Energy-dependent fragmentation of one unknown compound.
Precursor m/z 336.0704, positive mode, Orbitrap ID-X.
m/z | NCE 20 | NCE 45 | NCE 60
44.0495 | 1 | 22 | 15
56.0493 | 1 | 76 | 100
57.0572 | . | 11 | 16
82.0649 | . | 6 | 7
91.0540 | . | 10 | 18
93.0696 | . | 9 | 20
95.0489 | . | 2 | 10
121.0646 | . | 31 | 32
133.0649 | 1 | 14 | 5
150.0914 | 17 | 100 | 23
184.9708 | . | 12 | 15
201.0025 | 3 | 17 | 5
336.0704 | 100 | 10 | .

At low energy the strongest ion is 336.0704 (C15H19BrN3O+), but at high energy 56.0493 (C3H6N+) outgrows it.
Adduct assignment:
[M+H]+
State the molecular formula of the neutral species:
C15H18BrN3O
Any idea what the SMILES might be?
Brc1cnn(CC2CN(CCOc3ccccc3)C2)c1
